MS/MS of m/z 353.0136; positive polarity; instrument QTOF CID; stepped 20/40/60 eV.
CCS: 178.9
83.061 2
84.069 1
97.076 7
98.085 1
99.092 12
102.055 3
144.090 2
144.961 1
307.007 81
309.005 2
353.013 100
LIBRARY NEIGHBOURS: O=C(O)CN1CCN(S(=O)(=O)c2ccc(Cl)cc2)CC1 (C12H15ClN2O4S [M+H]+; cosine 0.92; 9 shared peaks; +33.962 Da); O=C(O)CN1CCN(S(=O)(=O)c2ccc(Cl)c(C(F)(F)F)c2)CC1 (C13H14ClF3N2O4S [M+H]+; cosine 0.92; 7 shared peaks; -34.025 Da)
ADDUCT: [M+H]+
FORMULA: C12H14Cl2N2O4S
FRAGMENTS: 307.007 C11H13Cl2N2O2S+, 102.055 C4H8NO2+, 99.092 C5H11N2+, 97.076 C5H9N2+
NEUTRAL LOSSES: CH2O2 (formic acid (or H2O + CO)) to 307.007
SMILES: O=C(O)CN1CCN(S(=O)(=O)c2ccc(Cl)c(Cl)c2)CC1
